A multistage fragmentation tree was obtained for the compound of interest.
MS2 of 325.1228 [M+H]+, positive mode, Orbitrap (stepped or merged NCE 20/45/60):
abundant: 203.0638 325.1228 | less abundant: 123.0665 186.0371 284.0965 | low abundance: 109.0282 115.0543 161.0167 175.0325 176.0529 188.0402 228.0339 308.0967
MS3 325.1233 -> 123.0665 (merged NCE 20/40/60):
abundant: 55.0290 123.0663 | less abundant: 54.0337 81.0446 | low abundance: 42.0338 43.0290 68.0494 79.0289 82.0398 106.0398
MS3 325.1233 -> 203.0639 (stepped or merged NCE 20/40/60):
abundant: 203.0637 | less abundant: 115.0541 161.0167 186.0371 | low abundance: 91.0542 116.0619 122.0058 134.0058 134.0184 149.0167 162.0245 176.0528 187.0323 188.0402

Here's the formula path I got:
C16H17N6S+ -(C11H10N2S)-> C5H7N4+
C16H17N6S+ -(C5H6N4)-> C11H11N2S+
- Which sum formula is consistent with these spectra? C16H16N6S
- Report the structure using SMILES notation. Cc1nn(-c2ncnc3sc4c(c23)CCCCC4)c(N)c1C#N
